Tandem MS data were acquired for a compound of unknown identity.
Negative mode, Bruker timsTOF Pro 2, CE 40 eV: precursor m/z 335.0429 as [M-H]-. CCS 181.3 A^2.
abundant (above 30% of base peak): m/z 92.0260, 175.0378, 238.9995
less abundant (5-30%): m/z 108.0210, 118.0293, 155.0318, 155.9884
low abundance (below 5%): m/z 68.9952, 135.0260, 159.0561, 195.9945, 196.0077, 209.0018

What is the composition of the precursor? C11H10F3N4O3S-. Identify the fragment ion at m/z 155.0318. C8H5F2O-. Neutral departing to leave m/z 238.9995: C3H4N4. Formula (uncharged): C11H11F3N4O3S. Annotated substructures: aniline nitrogen; sulfonamide; benzene ring; trifluoromethyl. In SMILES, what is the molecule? Cc1nn[nH]c1NS(=O)(=O)c1ccc(OCC(F)(F)F)cc1.
